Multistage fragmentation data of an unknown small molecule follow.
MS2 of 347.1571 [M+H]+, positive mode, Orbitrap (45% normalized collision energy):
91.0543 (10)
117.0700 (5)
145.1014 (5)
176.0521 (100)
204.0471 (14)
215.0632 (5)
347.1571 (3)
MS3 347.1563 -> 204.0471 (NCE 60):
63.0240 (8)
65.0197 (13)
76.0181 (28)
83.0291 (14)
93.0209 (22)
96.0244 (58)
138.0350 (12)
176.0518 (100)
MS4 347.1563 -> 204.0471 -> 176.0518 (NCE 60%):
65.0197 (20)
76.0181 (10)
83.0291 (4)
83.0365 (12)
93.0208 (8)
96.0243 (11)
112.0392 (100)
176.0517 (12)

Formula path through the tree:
C19H21F2N2O2+ -(C8H14FN)-> C11H7FNO2+ -(CO)-> C10H7FNO+
FORMULA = C19H20F2N2O2
SMILES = O=C(c1cc(OCC(F)F)ccn1)N1CCC(Cc2ccccc2)C1
